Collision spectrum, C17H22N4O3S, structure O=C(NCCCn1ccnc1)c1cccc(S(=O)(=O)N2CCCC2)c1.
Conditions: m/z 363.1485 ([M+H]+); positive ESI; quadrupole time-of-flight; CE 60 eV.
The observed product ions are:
up to 5%: 134.0972 [C9H12N+]
5 to 30%: 238.0544 [C11H12NO3S+] 104.0266 77.0397 [C6H5+] 161.0844 120.0214 162.0917 [C10H12NO+] 93.0345 190.0868
over 30%: 105.0344 [C7H5O+] 168.9964 [C7H5O3S+] 121.0294
